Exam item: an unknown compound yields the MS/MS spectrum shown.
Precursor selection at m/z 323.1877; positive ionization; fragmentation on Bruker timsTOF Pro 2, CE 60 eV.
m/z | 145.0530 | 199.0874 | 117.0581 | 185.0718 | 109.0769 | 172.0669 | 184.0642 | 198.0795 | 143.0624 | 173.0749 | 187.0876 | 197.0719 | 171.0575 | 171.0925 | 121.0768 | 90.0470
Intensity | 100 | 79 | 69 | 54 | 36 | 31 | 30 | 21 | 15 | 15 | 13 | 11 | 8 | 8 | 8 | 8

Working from [M+H]+: M = 323.1877 - 1.0073 = 322.1804 Da.
Even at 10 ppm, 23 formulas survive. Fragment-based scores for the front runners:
C19H22N4O +3.3 ppm, 88%
C9H20F2N10O +4.5 ppm, 81%
C14H22F4N4 +7.3 ppm, 85%
Since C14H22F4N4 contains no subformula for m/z 171.0575, and C19H22N4O yields C10H7N2O+, the latter is preferred.
The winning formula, C19H22N4O, shows a +3.3 ppm deviation and RDBE 11.
Which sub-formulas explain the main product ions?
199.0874 C12H11N2O+, loss of C7H12N2
198.0795 C12H10N2O+, loss of C7H13N2
197.0719 C12H9N2O+, loss of C7H14N2
187.0876 C11H11N2O+, loss of C8H12N2
185.0718 C11H9N2O+, loss of C8H14N2
184.0642 C11H8N2O+, loss of C8H15N2
143.0624 C9H7N2+, loss of C10H16N2O
117.0581 C8H7N+, loss of C11H16N3O
109.0769 C6H9N2+, loss of C13H14N2O
Top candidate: 8-methoxy-4-[4-(1-methyl-1H-pyrazol-5-yl)piperidin-1-yl]quinoline, C19H22N4O, SMILES n1ccc(C2CCN(c3ccnc4c(OC)cccc34)CC2)n1C
